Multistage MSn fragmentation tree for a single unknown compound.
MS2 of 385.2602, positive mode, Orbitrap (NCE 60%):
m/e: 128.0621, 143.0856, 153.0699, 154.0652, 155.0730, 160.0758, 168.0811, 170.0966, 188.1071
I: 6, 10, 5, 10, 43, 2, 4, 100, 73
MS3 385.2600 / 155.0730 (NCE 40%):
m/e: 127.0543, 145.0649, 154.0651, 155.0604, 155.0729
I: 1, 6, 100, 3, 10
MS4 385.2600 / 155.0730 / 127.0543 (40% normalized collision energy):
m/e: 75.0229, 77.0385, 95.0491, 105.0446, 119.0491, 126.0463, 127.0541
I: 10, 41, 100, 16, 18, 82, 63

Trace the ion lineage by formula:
C22H33N4O2+, minus C11H24N3O2 gives C11H9N+, minus CH2N gives C10H7+
Adduct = [M+H]+
Formula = C22H32N4O2
Smiles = Cc1ccc(N2CCCC2)c(C(=O)NC2CCN(C3CCN(C)C3=O)CC2)c1
